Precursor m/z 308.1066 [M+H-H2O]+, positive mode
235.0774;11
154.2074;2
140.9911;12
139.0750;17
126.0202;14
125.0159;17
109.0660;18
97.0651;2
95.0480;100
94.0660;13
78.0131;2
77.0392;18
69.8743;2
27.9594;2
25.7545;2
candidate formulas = C14H19N3O4S (+0.8 ppm), C12H21FNO6P (+2.6 ppm), C10H18F2N5O3P (-5.1 ppm), C16H20ClNO4 (+5.5 ppm), C12H18F3N3O2S (+8.3 ppm); 56 CHNOPSFCl formulas within 10 ppm
formula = C16H20ClNO4
smiles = C(=O)(O)C(CNC(=O)Cc1ccccc1Cl)C1CCOCC1
instrument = Bruker timsTOF Pro 2
collision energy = 40 eV
